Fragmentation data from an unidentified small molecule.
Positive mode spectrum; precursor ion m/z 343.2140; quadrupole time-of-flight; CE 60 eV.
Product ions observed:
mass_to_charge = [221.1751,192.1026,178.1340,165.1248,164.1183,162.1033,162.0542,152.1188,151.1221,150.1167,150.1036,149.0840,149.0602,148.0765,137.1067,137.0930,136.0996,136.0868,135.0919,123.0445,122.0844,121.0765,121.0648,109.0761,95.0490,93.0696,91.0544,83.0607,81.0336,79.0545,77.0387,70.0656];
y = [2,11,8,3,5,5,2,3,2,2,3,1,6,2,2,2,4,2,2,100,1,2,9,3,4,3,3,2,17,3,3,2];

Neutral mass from [M+H]+: 343.2140 - 1.0073 = 342.2067 Da.
Candidates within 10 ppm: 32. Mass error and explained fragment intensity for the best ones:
C16H27FN4O3 0.0 ppm, 99%
C12H26N10S +1.3 ppm, 92%
C17H31N2O3P -1.5 ppm, 99%
C19H26N4O2 +3.4 ppm, 99%
C16H30N4O2S -6.5 ppm, 99%
Tie-break: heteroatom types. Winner C19H26N4O2 (+3.4 ppm, RDBE 9); runner-up C16H27FN4O3 needs more element kinds.
Fragments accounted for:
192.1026 C11H14NO2+, loss of C8H13N3
178.1340 C10H16N3+, loss of C9H11NO2
164.1183 C9H14N3+, loss of C10H13NO2
162.1033 C9H12N3+, loss of C10H15NO2
149.0602 C9H9O2+, loss of C10H18N4
123.0445 C7H7O2+, loss of C12H20N4
81.0336 C5H5O+, loss of C14H22N4O
This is 4-[4-(2,5-dimethylfuran-3-carbonyl)piperazin-1-yl]-6-methyl-2-(propan-2-yl)pyrimidine (C19H26N4O2): Cc1cc(N2CCN(C(=O)c3cc(C)oc3C)CC2)nc(C(C)C)n1
